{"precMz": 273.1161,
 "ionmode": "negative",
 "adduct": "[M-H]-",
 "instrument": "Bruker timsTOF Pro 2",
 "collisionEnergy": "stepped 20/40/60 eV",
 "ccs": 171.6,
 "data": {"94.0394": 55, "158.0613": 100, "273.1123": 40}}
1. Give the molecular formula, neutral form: C14H15FN4O
2. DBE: 9
3. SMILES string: n1[nH]cnc1C(C)NC(=O)C1(c2ccccc2F)CC1
